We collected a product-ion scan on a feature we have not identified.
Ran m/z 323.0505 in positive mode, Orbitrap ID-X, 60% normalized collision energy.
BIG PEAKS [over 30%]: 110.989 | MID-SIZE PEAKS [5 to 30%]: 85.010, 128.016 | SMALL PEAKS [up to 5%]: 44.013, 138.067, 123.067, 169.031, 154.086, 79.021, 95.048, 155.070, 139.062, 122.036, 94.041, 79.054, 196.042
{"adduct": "[M+H]+", "formula": "C14H14N2O3S2", "groups": "amide, methoxy, aniline nitrogen, benzene ring, thiophene", "smiles": "COc1ccc(NC(=S)NC(=O)c2cccs2)cc1OC", "name": "N-[(3,4-dimethoxyphenyl)carbamothioyl]thiophene-2-carboxamide"}
